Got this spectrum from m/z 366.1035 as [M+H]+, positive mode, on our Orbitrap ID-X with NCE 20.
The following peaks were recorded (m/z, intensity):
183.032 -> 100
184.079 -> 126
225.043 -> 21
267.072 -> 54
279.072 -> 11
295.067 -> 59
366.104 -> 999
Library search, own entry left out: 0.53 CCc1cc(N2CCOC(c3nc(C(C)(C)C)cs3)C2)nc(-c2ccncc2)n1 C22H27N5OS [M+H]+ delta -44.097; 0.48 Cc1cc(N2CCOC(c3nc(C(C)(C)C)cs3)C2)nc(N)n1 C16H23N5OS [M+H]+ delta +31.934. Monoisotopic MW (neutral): 365.0965. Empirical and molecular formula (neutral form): C17H20ClN3O2S. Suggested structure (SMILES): CC(C)(C)c1csc(C2CN(C(=O)c3ccncc3Cl)CCO2)n1.
